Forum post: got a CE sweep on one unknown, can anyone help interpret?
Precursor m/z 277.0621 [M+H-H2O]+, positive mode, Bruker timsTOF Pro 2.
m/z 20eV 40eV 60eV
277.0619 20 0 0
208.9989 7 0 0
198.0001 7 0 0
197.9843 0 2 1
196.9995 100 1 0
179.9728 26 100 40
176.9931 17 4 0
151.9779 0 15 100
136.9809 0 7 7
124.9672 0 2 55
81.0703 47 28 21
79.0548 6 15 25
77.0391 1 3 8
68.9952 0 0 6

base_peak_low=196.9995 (C5H4F3N2OS+); base_peak_high=151.9779 (C4HF3NS+)
1. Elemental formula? C11H13F3N2O2S
2. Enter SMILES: FC(F)(F)c1scnc1C(=O)NCC1(O)CCCC1
3. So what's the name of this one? N-[(1-hydroxycyclopentyl)methyl]-5-(trifluoromethyl)-1,3-thiazole-4-carboxamide
